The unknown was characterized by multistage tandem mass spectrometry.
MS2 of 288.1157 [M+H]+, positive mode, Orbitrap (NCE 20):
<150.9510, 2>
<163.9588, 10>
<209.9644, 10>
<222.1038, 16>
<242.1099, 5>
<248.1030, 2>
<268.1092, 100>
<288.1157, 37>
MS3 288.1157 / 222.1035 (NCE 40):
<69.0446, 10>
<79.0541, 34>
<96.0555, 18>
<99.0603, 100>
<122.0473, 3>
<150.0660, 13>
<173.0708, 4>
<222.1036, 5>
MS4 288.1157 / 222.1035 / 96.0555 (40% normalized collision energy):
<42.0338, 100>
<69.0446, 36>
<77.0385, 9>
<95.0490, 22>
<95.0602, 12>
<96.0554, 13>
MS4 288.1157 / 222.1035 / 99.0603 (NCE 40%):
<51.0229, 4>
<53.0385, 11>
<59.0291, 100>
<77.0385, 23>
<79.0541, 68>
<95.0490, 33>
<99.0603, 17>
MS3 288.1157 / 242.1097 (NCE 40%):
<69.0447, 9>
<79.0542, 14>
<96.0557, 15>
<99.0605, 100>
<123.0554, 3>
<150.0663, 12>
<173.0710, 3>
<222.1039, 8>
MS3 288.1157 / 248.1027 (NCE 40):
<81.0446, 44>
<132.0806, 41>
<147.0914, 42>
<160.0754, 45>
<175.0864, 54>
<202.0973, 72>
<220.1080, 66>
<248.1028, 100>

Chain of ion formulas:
C12H16F2N3O3+, minus CH3FO2 gives C11H13FN3O+, minus C7H7FO gives C4H6N3+
C12H16F2N3O3+, minus CH3FO2 gives C11H13FN3O+, minus C5H5N3O gives C6H8F+
C12H16F2N3O3+, minus CH2O2 gives C11H14F2N3O+
C12H16F2N3O3+, minus F2H2 gives C12H14N3O3+
Formula: C12H15F2N3O3
Smiles: O=C(O)Cn1cc(NC(=O)C2CCC(F)(F)CC2)cn1
